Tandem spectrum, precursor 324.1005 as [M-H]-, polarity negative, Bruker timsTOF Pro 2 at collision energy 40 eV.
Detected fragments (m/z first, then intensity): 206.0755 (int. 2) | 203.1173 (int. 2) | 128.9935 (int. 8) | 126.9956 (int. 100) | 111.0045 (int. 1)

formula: C16H20ClNO4
rdbe: 7
groups: ester; amide; methoxy; benzene ring; aryl chloride
smiles: COC(=O)C1(NC(=O)COc2ccc(Cl)cc2)CCCCC1
